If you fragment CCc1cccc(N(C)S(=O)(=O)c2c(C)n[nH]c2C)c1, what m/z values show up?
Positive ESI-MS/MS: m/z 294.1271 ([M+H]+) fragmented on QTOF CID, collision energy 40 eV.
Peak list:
# Dominant [> 30 %]
96.0684 134.0969 135.1046
# Intermediate [5–30 %]
95.0605 120.0811 121.0888
